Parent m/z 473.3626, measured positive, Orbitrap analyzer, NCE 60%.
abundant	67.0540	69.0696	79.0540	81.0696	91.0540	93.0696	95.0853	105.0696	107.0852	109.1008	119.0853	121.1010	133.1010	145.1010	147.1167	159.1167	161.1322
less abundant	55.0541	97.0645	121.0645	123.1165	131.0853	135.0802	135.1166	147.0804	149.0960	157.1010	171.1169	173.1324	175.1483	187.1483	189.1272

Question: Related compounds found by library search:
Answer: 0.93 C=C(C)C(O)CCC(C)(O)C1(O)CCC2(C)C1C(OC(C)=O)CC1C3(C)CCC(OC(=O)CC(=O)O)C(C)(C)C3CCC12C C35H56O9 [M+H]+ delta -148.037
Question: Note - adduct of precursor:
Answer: [M+H]+
Question: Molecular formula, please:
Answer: C30H48O4
Question: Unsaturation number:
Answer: 7
Question: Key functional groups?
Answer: ketone, alcohol, steroid-type tetracycle
Question: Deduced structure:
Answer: CC(C(O)C=CC(C)(C)O)C1CCC2(C)C3C(=O)C=C4C(CCC(O)C4(C)C)C3(C)CCC12C
